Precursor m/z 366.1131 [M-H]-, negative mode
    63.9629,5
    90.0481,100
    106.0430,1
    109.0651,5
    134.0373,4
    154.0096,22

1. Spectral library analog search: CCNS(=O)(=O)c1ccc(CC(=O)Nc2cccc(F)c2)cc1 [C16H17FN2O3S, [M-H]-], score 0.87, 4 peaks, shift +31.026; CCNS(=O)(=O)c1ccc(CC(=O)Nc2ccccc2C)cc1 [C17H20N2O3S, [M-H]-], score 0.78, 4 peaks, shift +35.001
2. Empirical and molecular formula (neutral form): C16H21N3O5S
3. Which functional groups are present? carboxylic acid, methoxy, sulfonamide, benzene ring, pyrazole
4. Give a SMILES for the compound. COCCn1nc(C)c(NS(=O)(=O)c2ccc(C(=O)O)cc2C)c1C
5. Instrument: Bruker timsTOF Pro 2
6. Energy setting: 60 eV
7. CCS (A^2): 179.4
